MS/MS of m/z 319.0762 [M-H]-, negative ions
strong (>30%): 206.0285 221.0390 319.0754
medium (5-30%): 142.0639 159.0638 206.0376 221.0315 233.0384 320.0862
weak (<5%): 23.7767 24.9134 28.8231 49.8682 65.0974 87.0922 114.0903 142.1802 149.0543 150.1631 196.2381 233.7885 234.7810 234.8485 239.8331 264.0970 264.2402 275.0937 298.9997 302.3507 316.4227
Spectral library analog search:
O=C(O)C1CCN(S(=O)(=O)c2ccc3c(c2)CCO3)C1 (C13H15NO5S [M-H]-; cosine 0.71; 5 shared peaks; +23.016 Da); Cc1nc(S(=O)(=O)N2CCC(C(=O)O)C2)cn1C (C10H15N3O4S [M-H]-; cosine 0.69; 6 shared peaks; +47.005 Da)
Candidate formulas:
C15H16N2O4S (+1.2 ppm), C11H23F2O2PS2 (-3.2 ppm), C14H21ClO4S (-4.5 ppm); 77 CHNOPSFCl formulas within 10 ppm
Composition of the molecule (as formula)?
C15H16N2O4S
Assign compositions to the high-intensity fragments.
233.0384 C11H9N2O2S-, 221.0390 C10H9N2O2S-, 206.0285 C10H8NO2S-
Functional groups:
carboxylic acid, sulfonamide, benzene ring, pyridine
In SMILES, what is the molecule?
Cc1cnc2c(S(=O)(=O)NC3CC(C(=O)O)C3)cccc2c1
Instrument:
Bruker timsTOF Pro 2
Which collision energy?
20 eV
Collision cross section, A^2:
177.5
